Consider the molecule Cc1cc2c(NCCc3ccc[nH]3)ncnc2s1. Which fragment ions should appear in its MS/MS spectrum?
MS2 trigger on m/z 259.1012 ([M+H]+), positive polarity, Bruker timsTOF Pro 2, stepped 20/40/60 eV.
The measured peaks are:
major (30-100%):
94.0652 [C6H8N+]; 166.0441 [C7H8N3S+]; 178.0439 [C8H8N3S+]; 259.1016 [C13H15N4S+]
moderate (5-30%):
77.0386 [C6H5+]; 82.0651 [C5H8N+]; 93.0573 [C6H7N+]; 97.0107; 122.0061; 124.0218; 149.0173 [C7H5N2S+]; 151.0327 [C7H7N2S+]; 180.0407
minor (0-5%):
78.0338 [C5H4N+]; 144.0563; 168.0401
Ion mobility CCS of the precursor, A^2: 157.9
